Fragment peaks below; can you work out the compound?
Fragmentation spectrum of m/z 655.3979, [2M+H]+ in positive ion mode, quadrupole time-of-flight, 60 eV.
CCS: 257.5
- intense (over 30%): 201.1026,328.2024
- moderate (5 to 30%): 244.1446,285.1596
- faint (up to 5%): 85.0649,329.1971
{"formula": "C19H25N3O2", "smiles": "NCCCn1ccc2cc(C(=O)N3CCOCC34CCC4)ccc21"}
